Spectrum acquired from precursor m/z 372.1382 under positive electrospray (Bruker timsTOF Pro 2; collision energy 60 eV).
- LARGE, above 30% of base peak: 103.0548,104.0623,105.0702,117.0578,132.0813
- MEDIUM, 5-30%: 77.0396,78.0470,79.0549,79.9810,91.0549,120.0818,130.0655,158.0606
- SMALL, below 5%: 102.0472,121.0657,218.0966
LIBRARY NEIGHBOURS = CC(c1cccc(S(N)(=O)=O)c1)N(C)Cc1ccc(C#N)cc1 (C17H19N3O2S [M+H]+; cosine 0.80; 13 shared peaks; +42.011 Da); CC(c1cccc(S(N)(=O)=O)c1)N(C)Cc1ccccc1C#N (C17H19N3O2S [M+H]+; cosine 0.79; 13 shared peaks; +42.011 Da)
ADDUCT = [M+H]+
CANDIDATE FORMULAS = C19H21N3O3S (+1.5 ppm), C10H20F2N7O4P (+7.2 ppm), C16H31Cl2NS2 (+9.2 ppm); 94 CHNOPSFCl formulas within 10 ppm
FORMULA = C19H21N3O3S
FRAGMENTS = 158.0606 C10H8NO+, 132.0813 C9H10N+, 117.0578 C8H7N+, 105.0702 C8H9+, 104.0623 C8H8+, 103.0548 C8H7+, 79.9810 H2NO2S+, 77.0396 C6H5+
SMILES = Cc1ccc2cc(C(=O)N(C)C(C)c3cccc(S(N)(=O)=O)c3)[nH]c2c1
